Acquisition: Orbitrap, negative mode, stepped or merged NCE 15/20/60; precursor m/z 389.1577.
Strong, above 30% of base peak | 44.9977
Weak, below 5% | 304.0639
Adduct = [M+HCOO]-
Formula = C16H20N6O3
Rdbe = 10
Groups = amide, urea, benzene ring, piperazine
Smiles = CCNC(=O)N1CCN(C(=O)Cn2nnc3ccccc3c2=O)CC1
